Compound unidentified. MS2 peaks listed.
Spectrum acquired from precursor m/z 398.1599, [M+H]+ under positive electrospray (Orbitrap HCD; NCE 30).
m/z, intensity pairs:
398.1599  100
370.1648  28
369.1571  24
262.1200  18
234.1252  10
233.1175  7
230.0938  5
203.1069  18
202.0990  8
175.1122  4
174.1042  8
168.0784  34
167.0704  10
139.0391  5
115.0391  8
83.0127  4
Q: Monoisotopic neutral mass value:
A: 397.1525
Q: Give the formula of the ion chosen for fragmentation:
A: C22H24NO6+
Q: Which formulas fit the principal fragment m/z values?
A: 370.1648 C21H24NO5+, 369.1571 C21H23NO5+, 168.0784 C9H12O3+
Q: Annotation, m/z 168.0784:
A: C9H12O3+
Q: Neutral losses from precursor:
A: CO (carbon monoxide) to 370.1648
Q: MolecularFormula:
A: C22H23NO6
Q: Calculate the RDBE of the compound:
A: 12
Q: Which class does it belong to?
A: Nitrobenzenes
Q: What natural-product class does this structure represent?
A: Polyketides; Cyclic polyketides; 4-pyrone derivatives
Q: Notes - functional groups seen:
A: methoxy; nitro; benzene ring
Q: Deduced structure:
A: COc1oc(C2CC(=CC(C)=Cc3ccc([N+](=O)[O-])cc3)CO2)c(C)c(=O)c1C
Q: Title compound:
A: Aureothin
